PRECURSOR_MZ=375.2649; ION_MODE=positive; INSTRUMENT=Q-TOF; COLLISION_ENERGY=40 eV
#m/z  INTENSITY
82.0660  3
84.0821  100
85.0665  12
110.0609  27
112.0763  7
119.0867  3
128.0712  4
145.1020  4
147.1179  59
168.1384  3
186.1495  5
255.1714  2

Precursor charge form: [M+H]+. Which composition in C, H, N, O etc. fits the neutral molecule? C22H34N2O3. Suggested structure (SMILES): Cc1cc(C)c(CCNC(=O)N2CCC(OCC3CCCO3)CC2)c(C)c1.
